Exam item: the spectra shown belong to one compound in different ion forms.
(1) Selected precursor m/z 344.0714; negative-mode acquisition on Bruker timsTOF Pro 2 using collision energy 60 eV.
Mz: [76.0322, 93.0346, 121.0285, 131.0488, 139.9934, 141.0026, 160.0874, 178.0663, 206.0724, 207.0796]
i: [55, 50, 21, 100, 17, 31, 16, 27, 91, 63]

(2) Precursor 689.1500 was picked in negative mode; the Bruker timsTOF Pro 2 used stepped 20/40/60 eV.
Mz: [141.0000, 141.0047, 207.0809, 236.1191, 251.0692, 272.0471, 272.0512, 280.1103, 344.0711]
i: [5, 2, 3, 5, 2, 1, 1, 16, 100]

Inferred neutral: 345.0787 from 344.0714 as [M-H]-; 345.0786 from 689.1500 as [2M-H]-
Assigned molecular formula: C16H15N3O4S. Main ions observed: from the [M-H]- precursor, 160.0874 C9H10N3-; 141.0026 C6H5O2S-; 121.0285 C7H5O2-; 93.0346 C6H5O-; 76.0322 C6H4-. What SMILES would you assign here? CCn1cc2ccc(NS(=O)(=O)c3ccc(C(=O)O)cc3)cc2n1.
